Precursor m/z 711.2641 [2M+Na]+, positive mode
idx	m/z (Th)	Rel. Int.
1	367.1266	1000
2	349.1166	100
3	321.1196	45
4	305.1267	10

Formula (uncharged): C18H20N2O5. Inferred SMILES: CC(O)(CNC(=O)CNC(=O)Cc1cccc2ccccc12)C(=O)O. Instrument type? Bruker timsTOF Pro 2. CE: 40 eV. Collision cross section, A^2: 260.9.
